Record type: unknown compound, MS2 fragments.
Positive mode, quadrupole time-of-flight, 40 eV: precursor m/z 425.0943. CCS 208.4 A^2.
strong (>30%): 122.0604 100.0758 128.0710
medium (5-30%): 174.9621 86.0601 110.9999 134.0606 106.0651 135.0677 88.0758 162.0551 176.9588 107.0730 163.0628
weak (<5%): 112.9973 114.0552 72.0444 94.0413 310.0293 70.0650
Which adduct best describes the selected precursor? [M+H]+
Fragmentation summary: 174.9621 C6H4ClO2S+, 134.0606 C8H8NO+, 128.0710 C6H10NO2+, 122.0604 C7H8NO+, 110.9999 C6H4Cl+, 106.0651 C7H8N+, 100.0758 C5H10NO+, 86.0601 C4H8NO+
Fragment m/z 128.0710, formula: C6H10NO2+
Any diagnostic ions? 100.0758 = methylene-morpholinium
State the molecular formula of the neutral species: C19H21ClN2O5S
Please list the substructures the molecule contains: amide, aniline nitrogen, sulfonamide, benzene ring, morpholine, aryl chloride
What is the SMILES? CN(c1ccc(OCC(=O)N2CCOCC2)cc1)S(=O)(=O)c1ccc(Cl)cc1
